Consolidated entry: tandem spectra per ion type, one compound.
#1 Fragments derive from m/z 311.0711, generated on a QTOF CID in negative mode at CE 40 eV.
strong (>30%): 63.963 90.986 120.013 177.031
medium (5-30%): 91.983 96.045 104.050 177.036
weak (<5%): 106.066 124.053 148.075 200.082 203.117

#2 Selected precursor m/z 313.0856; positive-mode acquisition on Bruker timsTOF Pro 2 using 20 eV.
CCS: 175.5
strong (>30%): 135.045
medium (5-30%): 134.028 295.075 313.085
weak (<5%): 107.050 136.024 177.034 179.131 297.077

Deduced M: 312.0784 from 311.0711 as [M-H]-, 312.0783 from 313.0856 as [M+H]+.
- Formula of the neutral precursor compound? C13H16N2O5S
- Annotate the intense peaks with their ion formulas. from the [M-H]- precursor, 120.013 C3H6NO2S-, 96.045 C5H6NO-, 91.983 CH2NO2S-, 90.986 C2H3O2S-, 63.963 O2S-
- Report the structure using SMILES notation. O=C(CN1CCCS1(=O)=O)NCc1ccc(C(=O)O)cc1
